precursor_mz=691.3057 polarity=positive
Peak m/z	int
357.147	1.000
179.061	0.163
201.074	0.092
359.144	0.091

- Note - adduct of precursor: [2M+Na]+
- Predicted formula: C15H22N6OS
- What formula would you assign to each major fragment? 357.147 C15H22N6NaOS+, 179.061 C7H12N2NaS+
- Inferred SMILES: CCC(NC(=O)NC1CCCn2nc(C)nc21)c1ncc(C)s1
- Instrument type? Bruker timsTOF Pro 2
- Which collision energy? 20/40/60 eV combined
- CCS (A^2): 257.2
